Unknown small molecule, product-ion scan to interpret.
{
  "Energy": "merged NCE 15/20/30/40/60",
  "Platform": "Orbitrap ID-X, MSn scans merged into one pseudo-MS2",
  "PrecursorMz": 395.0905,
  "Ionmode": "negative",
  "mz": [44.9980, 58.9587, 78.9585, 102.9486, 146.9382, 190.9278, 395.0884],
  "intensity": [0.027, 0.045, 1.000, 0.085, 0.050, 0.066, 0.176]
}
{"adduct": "[M-H]-", "neutral_mass": "396.0974", "precursor_ion": "C18H20O8P-", "fragments": "78.9585 O3P-", "diagnostic_ions": "78.9585 = metaphosphate", "formula": "C18H21O8P", "rdbe": "9", "class": "Phenylpropanoids and polyketides / Stilbenes", "groups": "methoxy; phosphate; benzene ring", "name": "Fosbretabulin", "smiles": "COc1ccc(C=Cc2cc(OC)c(OC)c(OC)c2)cc1OP(=O)(O)O"}
